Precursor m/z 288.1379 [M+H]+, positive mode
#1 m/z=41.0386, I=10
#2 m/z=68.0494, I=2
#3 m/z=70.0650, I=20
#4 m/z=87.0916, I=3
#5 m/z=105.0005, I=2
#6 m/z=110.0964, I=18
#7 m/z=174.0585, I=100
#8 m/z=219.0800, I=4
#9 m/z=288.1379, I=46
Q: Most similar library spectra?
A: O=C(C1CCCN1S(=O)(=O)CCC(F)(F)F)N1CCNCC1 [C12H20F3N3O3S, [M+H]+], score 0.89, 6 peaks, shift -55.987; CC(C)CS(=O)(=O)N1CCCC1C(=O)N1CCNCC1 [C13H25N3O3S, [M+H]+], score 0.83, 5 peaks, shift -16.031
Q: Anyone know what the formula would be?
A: C12H21N3O3S
Q: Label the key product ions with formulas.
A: 219.0800 C8H15N2O3S+; 174.0585 C7H12NO2S+; 110.0964 C7H12N+; 70.0650 C4H8N+; 41.0386 C3H5+
Q: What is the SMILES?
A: O=C(C1CCCN1S(=O)(=O)C1CC1)N1CCNCC1
Q: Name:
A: 1-[1-(cyclopropanesulfonyl)pyrrolidine-2-carbonyl]piperazine
Q: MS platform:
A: Orbitrap ID-X, MSn scans merged into one pseudo-MS2
Q: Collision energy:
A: stepped or merged NCE 20/30/40/60
